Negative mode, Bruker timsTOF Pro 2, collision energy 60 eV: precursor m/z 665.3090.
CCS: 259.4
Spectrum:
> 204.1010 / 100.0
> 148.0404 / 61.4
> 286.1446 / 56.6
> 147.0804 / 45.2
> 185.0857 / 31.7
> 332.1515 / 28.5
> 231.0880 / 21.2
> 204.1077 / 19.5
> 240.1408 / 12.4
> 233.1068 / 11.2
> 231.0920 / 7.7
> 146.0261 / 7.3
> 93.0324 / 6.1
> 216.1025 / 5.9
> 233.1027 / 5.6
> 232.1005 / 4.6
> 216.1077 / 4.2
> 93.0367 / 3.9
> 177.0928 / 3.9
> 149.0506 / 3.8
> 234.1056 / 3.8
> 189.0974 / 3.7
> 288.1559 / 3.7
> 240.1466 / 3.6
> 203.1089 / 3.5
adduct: [2M-H]-
formula: C18H23NO5
fragments: 332.1515 C18H22NO5-; 286.1446 C17H20NO3-; 185.0857 C12H11NO-; 148.0404 C8H6NO2-; 147.0804 C10H11O-
name: 2-{1-[4-(cyclopropylmethoxy)phenyl]-N-(oxan-4-yl)formamido}acetic acid
smiles: O=C(O)CN(C(=O)c1ccc(OCC2CC2)cc1)C1CCOCC1
